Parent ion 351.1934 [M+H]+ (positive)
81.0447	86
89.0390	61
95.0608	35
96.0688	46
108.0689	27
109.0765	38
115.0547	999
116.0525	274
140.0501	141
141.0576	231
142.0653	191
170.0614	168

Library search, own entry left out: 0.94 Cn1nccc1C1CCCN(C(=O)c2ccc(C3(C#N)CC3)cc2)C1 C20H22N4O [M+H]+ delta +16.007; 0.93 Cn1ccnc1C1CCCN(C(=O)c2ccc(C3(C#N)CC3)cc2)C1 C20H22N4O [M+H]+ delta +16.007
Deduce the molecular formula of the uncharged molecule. C19H22N6O
What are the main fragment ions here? 142.0653 C10H8N+, 141.0576 C10H7N+, 115.0547 C9H7+
Putative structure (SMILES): CN(C)C1CN(C(=O)c2ccc(C3(C#N)CC3)cc2)CC1n1ccnn1
Instrument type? Bruker timsTOF Pro 2
Energy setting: 60 eV
CCS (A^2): 193.5
